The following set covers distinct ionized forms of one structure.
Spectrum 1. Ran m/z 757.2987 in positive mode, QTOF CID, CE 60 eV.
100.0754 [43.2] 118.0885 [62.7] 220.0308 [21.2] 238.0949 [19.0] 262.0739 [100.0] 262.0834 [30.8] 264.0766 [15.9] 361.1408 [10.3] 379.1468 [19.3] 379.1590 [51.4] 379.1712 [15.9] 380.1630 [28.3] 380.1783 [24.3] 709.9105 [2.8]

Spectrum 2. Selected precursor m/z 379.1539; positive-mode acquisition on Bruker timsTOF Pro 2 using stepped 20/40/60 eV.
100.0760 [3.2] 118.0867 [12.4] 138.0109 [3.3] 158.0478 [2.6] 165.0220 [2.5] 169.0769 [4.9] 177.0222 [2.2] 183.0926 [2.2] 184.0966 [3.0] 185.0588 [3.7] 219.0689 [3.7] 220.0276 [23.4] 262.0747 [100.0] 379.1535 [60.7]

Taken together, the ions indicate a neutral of 378.1457 from 757.2987 as [2M+H]+, 378.1466 from 379.1539 as [M+H]+.
formula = C18H23ClN4O3
fragments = from the [M+H]+ precursor, 262.0747 C13H13ClN3O+; 220.0276 C10H7ClN3O+; 219.0689 C12H12ClN2+; 169.0769 C11H9N2+; 118.0867 C5H12NO2+
smiles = CC(C)c1c(NC(=O)N2CC(O)CC2CO)cnn1-c1ccccc1Cl
